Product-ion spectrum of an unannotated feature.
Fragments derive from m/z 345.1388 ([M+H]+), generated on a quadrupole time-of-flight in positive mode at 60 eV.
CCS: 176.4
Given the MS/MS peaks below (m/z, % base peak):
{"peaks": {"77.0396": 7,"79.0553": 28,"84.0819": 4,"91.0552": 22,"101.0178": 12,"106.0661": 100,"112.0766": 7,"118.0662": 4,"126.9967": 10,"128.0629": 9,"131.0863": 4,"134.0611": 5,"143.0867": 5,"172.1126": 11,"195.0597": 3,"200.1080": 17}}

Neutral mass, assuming [M+H]+: 345.1388 - 1.0073 = 344.1315 Da.
Searched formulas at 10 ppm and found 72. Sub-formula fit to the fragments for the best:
C14H21FN4O3S -0.9 ppm, 100%
C17H20N4O2S +2.4 ppm, 100%
C15H25N2O3PS -2.4 ppm, 100%
C12H21ClN8S +4.9 ppm, 100%
C14H18F2N4O4 +5.6 ppm, 100%
Equal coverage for C17H20N4O2S and C12H21ClN8S in the MS/MS; the formula we report is C17H20N4O2S (+2.4 ppm, RDBE 10).
Consistent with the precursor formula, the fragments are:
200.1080 C13H14NO+, loss of C4H7N3OS
172.1126 C12H14N+, loss of C5H7N3O2S
128.0629 C10H8+, loss of C7H13N4O2S
126.9967 C4H3N2OS+, loss of C13H18N2O
112.0766 C6H10NO+, loss of C11H11N3OS
106.0661 C7H8N+, loss of C10H13N3O2S
101.0178 C3H5N2S+, loss of C14H16N2O2
91.0552 C7H7+, loss of C10H14N4O2S; benzyl/tropylium
79.0553 C6H7+, loss of C11H14N4O2S
Fragment-to-structure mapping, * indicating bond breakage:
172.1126 *C1CCN(C(*)c2ccccc2)CC1
126.9967 *C(=O)Nc1nccs1
112.0766 *C(=O)C1CCN(*)CC1
101.0178 *Nc1nccs1
Best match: 1-[carbamoyl(phenyl)methyl]-N-(1,3-thiazol-2-yl)piperidine-4-carboxamide (C17H20N4O2S), SMILES C1CN(C(C(N)=O)c2ccccc2)CCC1C(=O)Nc1nccs1
